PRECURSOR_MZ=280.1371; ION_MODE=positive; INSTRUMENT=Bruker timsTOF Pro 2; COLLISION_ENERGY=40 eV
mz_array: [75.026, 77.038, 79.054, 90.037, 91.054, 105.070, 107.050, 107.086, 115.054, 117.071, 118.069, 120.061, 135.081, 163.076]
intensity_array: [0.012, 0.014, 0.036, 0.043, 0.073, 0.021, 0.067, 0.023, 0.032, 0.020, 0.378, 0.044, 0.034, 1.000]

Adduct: [M+H]+
Neutral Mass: 279.1293
Candidate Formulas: C15H21NO2S (+1.9 ppm), C10H22ClN5S (+4.9 ppm), C11H21NO7 (-7.1 ppm), C7H18ClN9O (-8.8 ppm); 13 CHNOPSFCl formulas within 10 ppm
Formula: C15H21NO2S
Rdbe: 6
Groups: amide; phenol; thioether; benzene ring
Smiles: CC(C)c1ccc(O)c(C(=O)N2CCCSCC2)c1
